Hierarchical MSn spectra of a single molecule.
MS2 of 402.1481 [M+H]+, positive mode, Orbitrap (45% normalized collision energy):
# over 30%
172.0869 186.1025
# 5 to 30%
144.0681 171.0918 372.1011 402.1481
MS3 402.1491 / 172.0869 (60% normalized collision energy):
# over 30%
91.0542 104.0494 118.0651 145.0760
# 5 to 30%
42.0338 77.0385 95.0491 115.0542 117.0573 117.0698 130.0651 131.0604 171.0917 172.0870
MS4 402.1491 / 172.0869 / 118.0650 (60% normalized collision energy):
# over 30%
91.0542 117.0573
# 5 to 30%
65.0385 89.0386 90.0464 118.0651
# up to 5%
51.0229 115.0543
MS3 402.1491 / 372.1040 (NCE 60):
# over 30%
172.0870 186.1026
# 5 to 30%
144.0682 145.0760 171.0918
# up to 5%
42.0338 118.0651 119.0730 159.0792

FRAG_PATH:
C20H24N3O4S+, minus C10H14O4S gives C10H10N3+, minus C2H2N2 gives C8H8N+
C20H24N3O4S+, minus C2H6 gives C18H18N3O4S+
Formula	C20H23N3O4S
Smiles	COc1cc(S(=O)(=O)NC(C)c2ccc(-n3ccnc3)cc2)c(OC)cc1C
